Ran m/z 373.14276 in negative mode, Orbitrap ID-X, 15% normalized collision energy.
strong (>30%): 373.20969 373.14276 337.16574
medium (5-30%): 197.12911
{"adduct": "[M+Cl]-", "formula": "C19H22N4O2", "precursor_ion": "C19H22ClN4O2-", "fragments": "337.16574 C19H21N4O2-", "rdbe": "11", "groups": "amide, alcohol, benzene ring, indole, imidazole", "smiles": "O=C(NC(CO)Cc1c[nH]c2ccccc12)C1CCc2nccn2C1"}
